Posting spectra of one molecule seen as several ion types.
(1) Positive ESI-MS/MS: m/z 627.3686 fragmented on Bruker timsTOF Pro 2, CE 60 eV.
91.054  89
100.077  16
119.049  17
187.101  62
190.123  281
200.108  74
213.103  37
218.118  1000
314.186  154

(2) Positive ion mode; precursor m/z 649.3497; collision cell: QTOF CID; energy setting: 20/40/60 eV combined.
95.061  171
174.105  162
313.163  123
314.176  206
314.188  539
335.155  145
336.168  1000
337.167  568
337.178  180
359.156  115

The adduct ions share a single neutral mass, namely 313.1807 from 627.3686 as [2M+H]+, 313.1802 from 649.3497 as [2M+Na]+.
Deduce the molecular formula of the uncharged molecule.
C18H23N3O2
Exercise: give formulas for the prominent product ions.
from the [2M+Na]+ precursor, 336.168 C18H23N3NaO2+; 95.061 C5H7N2+
Resolved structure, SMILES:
c1cc(Cn2nc(C)cc2C)ccc1C(=O)N1CCC(CO)C1
